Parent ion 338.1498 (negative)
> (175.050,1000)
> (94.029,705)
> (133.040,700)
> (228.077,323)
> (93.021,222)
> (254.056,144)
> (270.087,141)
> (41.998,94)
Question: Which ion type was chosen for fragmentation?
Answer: [M-H]-
Question: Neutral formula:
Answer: C19H21N3O3
Question: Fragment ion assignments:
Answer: 270.087 C14H12N3O3-, 254.056 C13H8N3O3-, 228.077 C12H10N3O2-, 175.050 C9H7N2O2-, 133.040 C7H5N2O-, 94.029 C5H4NO-, 93.021 C5H3NO-, 41.998 CNO-
Question: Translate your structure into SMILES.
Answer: CC(=O)Nc1cccc(NC(=O)c2ccnc(OC3CCCC3)c2)c1
Question: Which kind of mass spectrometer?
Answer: Orbitrap ID-X
Question: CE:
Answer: NCE 60%
